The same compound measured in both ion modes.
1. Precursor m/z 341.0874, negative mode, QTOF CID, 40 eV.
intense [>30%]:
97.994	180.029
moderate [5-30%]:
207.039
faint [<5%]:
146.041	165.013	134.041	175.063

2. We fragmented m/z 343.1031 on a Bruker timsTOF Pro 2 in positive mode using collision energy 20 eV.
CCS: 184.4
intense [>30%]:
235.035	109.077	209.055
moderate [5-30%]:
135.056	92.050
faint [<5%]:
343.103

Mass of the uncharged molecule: 342.0947 from 341.0874 as [M-H]-, 342.0958 from 343.1031 as [M+H]+.
1. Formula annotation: C17H15FN4OS
2. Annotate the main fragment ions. from the [M+H]+ precursor, 235.035 C11H8FN2OS+; 209.055 C10H10FN2S+; 135.056 C7H7N2O+
3. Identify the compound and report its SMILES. O=C(NCc1ccccn1)Nc1ncc(Cc2cccc(F)c2)s1
